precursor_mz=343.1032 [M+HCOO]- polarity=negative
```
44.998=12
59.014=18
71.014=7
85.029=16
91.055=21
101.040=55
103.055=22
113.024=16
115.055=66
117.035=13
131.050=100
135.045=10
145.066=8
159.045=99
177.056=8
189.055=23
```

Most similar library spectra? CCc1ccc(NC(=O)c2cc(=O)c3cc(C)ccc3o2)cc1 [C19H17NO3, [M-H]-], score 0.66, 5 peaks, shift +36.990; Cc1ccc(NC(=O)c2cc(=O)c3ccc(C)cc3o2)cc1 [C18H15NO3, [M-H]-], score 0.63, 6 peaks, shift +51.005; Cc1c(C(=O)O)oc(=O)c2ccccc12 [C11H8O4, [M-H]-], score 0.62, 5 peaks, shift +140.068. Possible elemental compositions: C15H17ClF2N2 (+0.6 ppm), C14H18O7 (-0.9 ppm), C13H16F2N4S (-4.6 ppm); 21 CHNOPSFCl formulas within 5 ppm. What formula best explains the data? C14H18O7. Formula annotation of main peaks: 189.055 C11H9O3-, 159.045 C10H7O2-, 131.050 C9H7O-, 115.055 C9H7-, 101.040 C8H5-. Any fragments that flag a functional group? 113.024 = hexuronic-acid or hexose ring fragment, 59.014 = acetate or sugar cross-ring ion. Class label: Carbohydrates and carbohydrate conjugates. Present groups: ester; alcohol; benzene ring. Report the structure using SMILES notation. O=C(Cc1ccccc1)OC1C(O)OC(CO)C(O)C1O. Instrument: Orbitrap ID-X, MSn scans merged into one pseudo-MS2. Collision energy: stepped or merged NCE 15/20/40/60.
